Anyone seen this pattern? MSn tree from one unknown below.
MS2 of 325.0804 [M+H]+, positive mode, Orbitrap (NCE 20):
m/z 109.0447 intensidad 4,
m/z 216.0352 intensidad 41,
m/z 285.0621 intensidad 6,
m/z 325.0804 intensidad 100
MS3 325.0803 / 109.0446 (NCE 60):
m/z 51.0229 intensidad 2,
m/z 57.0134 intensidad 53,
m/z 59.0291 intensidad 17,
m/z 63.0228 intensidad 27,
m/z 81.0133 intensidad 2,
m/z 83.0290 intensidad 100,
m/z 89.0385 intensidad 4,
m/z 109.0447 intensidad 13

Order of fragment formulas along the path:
C18H14FN2OS+, minus C11H8N2OS gives C7H6F+
formula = C18H13FN2OS
smiles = N#CCSc1nccc2c(OCc3ccc(F)cc3)cccc12
